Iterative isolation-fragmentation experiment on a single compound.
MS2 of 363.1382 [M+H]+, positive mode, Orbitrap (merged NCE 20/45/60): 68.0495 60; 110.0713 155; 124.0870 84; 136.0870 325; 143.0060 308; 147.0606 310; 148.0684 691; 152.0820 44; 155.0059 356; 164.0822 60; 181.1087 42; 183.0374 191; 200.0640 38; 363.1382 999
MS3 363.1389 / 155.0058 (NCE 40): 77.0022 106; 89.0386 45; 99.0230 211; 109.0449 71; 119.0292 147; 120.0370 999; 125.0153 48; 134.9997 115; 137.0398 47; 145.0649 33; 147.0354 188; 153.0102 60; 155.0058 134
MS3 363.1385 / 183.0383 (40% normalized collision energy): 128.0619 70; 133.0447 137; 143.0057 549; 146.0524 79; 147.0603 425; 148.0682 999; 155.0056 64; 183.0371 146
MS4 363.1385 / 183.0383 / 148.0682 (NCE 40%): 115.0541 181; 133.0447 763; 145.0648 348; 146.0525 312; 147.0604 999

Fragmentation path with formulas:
C18H21ClFN4O+, minus C10H16N4O gives C8H5ClF+
C18H21ClFN4O+, minus C8H12N4O gives C10H9ClF+, minus Cl gives C10H9F+
Deduce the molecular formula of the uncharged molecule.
C18H20ClFN4O
Enter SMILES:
Cc1nnc2n1CC(C(=O)NCC1(c3ccc(F)cc3Cl)CC1)CC2
